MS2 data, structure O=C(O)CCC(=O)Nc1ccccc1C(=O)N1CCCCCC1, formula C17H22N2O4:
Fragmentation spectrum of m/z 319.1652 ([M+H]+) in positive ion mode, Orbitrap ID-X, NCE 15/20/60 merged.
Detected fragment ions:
peakList <- data.frame(mass_to_charge = c(55.0178, 55.0542, 100.1118, 120.0444, 132.0444, 146.0600, 174.0551, 202.0500, 219.1496, 220.0607, 319.1639),
  ab = c(8.6, 4.0, 100.0, 13.5, 6.0, 4.3, 49.3, 21.2, 3.7, 56.6, 3.0),
  label = c("C3H3O+", "C4H7+", "C6H14N+", "C7H6NO+", "C8H6NO+", "C9H8NO+", "C10H8NO2+", "C11H8NO3+", "C13H19N2O+", "C11H10NO4+", "C17H23N2O4+"))
